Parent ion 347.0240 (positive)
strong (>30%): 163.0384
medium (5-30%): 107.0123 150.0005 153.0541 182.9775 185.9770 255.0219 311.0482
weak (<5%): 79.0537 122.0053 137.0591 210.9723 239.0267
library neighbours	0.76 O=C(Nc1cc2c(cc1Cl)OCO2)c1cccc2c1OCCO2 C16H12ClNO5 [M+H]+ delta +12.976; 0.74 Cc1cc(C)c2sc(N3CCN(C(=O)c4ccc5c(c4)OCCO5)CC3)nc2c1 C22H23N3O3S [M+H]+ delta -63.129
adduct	[M+H]+
candidate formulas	C10H12F2O9S (-0.8 ppm), C14H4F6N2O2 (-2.8 ppm), C16H11ClN2O3S (-3.4 ppm), C9H16ClN2O6PS (+3.5 ppm); 68 CHNOPSFCl formulas within 5 ppm
formula	C16H11ClN2O3S
neutral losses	ClH (hydrogen chloride) to 311.0482
smiles	O=C(Nc1ccc(Cl)c2ncsc12)c1ccc2c(c1)OCCO2
instrument	Orbitrap ID-X
collision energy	NCE 60%
